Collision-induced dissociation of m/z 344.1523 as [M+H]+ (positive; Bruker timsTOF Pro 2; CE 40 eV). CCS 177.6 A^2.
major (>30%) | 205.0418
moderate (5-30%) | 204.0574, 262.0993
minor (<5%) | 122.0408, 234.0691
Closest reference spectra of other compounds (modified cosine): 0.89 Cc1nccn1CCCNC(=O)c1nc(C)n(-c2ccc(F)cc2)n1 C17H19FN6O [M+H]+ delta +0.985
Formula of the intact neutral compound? C17H18FN5O2
Annotate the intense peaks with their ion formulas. 262.0993 C13H13FN3O2+, 205.0418 C10H6FN2O2+, 204.0574 C10H7FN3O+
From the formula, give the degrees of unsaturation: 11
Structural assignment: Cc1nccn1CCCNC(=O)c1nn(-c2ccccc2F)cc1O
What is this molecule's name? 1-(2-fluorophenyl)-4-hydroxy-N-[3-(2-methyl-1H-imidazol-1-yl)propyl]-1H-pyrazole-3-carboxamide
